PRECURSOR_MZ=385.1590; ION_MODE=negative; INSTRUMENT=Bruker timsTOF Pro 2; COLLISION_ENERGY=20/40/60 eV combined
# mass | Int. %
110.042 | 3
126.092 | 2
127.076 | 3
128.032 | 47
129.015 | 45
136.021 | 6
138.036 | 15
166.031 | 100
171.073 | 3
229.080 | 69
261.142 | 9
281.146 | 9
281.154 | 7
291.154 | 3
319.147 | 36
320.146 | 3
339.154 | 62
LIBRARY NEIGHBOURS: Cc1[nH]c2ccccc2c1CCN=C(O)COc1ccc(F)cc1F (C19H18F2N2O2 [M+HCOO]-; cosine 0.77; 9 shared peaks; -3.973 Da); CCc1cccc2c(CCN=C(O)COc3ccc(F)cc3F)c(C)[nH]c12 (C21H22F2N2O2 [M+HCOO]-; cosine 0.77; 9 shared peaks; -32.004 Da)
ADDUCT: [M+HCOO]-
FORMULA: C17H22F2N2O3
FRAGMENTS: 339.154 C17H21F2N2O3-; 229.080 C10H11F2N2O2-; 166.031 C8H5FNO2-; 138.036 C7H5FNO-; 129.015 C6H3F2O-
RDBE: 7
SMILES: O=C(COc1cc(F)ccc1F)NCCNC(=O)C1CCCCC1
